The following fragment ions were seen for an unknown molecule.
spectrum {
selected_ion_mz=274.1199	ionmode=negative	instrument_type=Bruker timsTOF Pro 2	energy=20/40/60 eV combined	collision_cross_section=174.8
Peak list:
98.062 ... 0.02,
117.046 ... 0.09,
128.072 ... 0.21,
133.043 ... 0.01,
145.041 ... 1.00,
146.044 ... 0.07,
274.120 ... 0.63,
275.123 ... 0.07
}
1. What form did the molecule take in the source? [M-H]-
2. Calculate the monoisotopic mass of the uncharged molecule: 275.1270
3. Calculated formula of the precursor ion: C14H16N3O3-
4. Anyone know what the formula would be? C14H17N3O3
5. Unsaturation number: 8
6. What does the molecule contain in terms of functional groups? amide; benzene ring; imidazole
7. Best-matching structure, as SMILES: CC1OCCC1C(=O)NCc1ccc2[nH]c(=O)[nH]c2c1
